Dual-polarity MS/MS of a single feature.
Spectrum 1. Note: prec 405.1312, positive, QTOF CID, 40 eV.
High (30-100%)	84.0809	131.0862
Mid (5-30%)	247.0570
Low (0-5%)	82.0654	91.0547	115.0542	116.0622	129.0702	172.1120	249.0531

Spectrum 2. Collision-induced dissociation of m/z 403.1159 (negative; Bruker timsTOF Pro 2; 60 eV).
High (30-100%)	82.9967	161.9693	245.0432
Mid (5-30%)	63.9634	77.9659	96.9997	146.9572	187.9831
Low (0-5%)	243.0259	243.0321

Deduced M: 404.1239 from 405.1312 as [M+H]+, 404.1232 from 403.1159 as [M-H]-.
Formula: C20H24N2O3S2
Fragments: from the [M-H]- precursor, 187.9831 C6H6NO2S2-, 161.9693 C4H4NO2S2-, 82.9967 C4H3S-, 77.9659 NO2S-, 63.9634 O2S-
Smiles: c12cc(CC(=O)N3CCC(NS(=O)(=O)c4cccs4)CC3)ccc1CCC2
